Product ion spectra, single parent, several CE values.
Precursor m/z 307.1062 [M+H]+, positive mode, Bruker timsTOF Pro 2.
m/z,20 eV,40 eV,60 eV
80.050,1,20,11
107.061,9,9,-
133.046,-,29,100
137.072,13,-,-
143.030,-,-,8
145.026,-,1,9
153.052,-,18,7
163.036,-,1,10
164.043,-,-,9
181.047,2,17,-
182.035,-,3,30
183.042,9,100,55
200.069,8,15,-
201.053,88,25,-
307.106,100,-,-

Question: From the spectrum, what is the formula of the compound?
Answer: C16H13F3N2O
Question: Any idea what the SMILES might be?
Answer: N#CC1(CC(=O)NCC#Cc2ccc(C(F)(F)F)cc2)CC1
